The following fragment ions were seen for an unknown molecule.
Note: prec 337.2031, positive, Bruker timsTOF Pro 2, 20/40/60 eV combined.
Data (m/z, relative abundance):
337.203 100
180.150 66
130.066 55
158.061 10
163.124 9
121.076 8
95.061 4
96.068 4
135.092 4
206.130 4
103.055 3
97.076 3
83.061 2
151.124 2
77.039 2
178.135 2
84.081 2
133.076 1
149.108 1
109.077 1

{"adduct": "[M+H]+", "formula": "C20H24N4O", "name": "2-(1H-indol-3-yl)-1-{3-[(1-methyl-1H-imidazol-2-yl)methyl]piperidin-1-yl}ethan-1-one", "smiles": "Cn1ccnc1CC1CCCN(C(=O)Cc2c[nH]c3ccccc23)C1"}
